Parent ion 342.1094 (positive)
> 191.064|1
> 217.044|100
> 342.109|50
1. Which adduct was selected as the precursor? [M+H]+
2. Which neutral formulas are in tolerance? C15H17F2N3O2S (+3.4 ppm), C20H20ClNS (+4.8 ppm), C8H14F3N9OS (+8.0 ppm); 77 CHNOPSFCl formulas within 10 ppm
3. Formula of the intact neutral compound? C15H17F2N3O2S
4. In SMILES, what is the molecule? Cc1ccc(-c2ncccc2NC(=O)N(CCO)CC(F)F)s1
5. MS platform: Bruker timsTOF Pro 2
6. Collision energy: 20 eV
